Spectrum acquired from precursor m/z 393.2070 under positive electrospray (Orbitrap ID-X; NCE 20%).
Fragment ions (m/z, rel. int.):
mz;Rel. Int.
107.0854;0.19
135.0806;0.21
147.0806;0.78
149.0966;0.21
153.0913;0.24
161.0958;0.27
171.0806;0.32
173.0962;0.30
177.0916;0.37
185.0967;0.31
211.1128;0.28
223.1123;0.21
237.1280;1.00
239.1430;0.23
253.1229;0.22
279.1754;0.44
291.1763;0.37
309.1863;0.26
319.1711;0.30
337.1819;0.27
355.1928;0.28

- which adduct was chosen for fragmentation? [M+H]+
- Give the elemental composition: C22H29FO5
- Compound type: Hydroxysteroids
- Functional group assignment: ketone; alcohol; steroid-type tetracycle
- Annotated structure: CC1CC2C3CCC4=CC(=O)C=CC4(C)C3(F)C(O)CC2(C)C1(O)C(=O)CO
